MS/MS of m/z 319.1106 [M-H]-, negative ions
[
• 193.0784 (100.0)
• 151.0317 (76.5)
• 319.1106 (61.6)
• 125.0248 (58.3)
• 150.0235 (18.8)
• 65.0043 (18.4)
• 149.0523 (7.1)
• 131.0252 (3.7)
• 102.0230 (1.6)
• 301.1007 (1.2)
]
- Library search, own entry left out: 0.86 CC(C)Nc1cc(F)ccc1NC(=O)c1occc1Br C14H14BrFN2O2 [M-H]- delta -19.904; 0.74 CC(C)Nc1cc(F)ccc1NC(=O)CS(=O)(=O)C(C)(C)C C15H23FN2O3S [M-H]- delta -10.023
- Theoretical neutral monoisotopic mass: 320.1172
- Based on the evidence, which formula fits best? C16H17FN2O4
- Peak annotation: 193.0784 C10H10FN2O-, 151.0317 C7H4FN2O-, 150.0235 C7H3FN2O-, 149.0523 C8H6FN2-, 131.0252 C7H3N2O-, 125.0248 C6H5O3-
- Rings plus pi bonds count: 9
- Structural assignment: o1cc(C(=O)OC)cc1C(=O)Nc1ccc(F)cc1NC(C)C
- Instrument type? Bruker timsTOF Pro 2
- Collision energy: stepped 20/40/60 eV
- Collision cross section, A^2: 178.7
